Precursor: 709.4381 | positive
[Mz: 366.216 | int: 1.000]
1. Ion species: [2M+Na]+
2. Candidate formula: C20H29N3O2
3. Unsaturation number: 8
4. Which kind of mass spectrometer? Bruker timsTOF Pro 2
5. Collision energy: 20 eV
6. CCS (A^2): 258.6
